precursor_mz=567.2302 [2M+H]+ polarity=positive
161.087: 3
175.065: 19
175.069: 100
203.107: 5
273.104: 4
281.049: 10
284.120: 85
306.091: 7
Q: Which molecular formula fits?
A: C16H14FN3O
Q: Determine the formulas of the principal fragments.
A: 175.065 C10H8FN2+
Q: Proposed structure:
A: Cc1ccn(Cc2ccn(-c3cccc(F)c3)n2)c(=O)c1
Q: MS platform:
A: Bruker timsTOF Pro 2
Q: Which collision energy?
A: 40 eV
Q: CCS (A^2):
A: 229.0
